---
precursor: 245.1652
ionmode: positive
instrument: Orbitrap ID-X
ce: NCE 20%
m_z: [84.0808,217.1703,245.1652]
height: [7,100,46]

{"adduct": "[M+H]+", "formula": "C15H20N2O", "fragments": "217.1703 C14H21N2+, 84.0808 C5H10N+", "np_class": "Alkaloids; Lysine alkaloids", "smiles": "O=C1NC(Cc2ccccc2)CN2CCCCC12", "name": "Verruculotoxin"}
